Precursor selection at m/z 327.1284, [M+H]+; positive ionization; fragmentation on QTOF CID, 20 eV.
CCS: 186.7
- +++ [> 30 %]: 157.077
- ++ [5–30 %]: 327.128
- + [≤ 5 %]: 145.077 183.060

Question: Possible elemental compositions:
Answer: C14H19FN4O2S (-0.5 ppm), C16H23ClN2OS (-2.6 ppm), C17H18N4OS (+3.0 ppm), C9H14F4N8O (-4.7 ppm), C14H16F2N4O3 (+6.4 ppm); 54 CHNOPSFCl formulas within 10 ppm
Question: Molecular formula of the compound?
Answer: C17H18N4OS
Question: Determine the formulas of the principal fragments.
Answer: 157.077 C10H9N2+; 145.077 C9H9N2+
Question: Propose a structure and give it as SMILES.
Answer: CCCc1ncc(C(=O)NCc2ccc(-c3ccn[nH]3)cc2)s1
Question: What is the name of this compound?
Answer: 2-propyl-N-{[4-(1H-pyrazol-5-yl)phenyl]methyl}-1,3-thiazole-5-carboxamide
